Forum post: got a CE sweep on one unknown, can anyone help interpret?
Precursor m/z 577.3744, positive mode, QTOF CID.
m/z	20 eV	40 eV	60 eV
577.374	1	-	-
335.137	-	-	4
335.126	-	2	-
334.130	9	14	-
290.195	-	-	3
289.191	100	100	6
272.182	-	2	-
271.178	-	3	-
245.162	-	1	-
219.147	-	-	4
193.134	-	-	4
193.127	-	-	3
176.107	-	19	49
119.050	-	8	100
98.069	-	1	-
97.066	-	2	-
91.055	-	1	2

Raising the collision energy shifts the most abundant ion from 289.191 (C17H25N2O2+) to 119.050 (C8H7O+).
1. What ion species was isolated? [2M+H]+
2. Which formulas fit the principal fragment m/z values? 289.191 C17H25N2O2+; 176.107 C11H14NO+; 119.050 C8H7O+
3. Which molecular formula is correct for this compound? C17H24N2O2
4. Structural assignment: CCCNC(=O)c1cccc(CNC2CC3CCC2O3)c1
5. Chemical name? 3-[({7-oxabicyclo[2.2.1]heptan-2-yl}amino)methyl]-N-propylbenzamide
